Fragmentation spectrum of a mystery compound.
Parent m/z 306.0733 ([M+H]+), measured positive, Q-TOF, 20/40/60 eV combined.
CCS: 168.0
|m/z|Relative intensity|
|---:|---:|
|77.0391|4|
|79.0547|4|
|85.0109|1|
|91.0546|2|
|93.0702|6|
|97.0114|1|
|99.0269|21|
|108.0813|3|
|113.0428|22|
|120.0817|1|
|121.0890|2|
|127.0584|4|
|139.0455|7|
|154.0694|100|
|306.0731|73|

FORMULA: C14H15N3OS2
SMILES: CC(C)(C)c1csc(Cn2cnc3sccc3c2=O)n1
